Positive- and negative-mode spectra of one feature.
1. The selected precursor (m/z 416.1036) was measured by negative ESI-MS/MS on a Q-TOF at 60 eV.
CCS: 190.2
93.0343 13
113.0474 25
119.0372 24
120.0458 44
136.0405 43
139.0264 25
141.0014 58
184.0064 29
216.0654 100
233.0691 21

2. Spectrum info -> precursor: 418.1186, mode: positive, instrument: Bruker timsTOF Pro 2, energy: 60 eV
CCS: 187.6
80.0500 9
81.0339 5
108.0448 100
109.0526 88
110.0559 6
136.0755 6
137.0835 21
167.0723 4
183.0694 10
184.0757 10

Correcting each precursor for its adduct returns 417.1109 from 416.1036 as [M-H]-, 417.1113 from 418.1186 as [M+H]+.
- Candidate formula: C18H19N5O5S
- Note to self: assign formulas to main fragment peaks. from the [M-H]- precursor, 184.0064 C7H6NO3S-, 141.0014 C6H5O2S-, 139.0264 C4H3N4O2-, 120.0458 C7H6NO-, 113.0474 C3H5N4O-
- Output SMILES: CCOc1ccc(NS(=O)(=O)c2ccc(C(=O)NCc3n[nH]c(=O)[nH]3)cc2)cc1
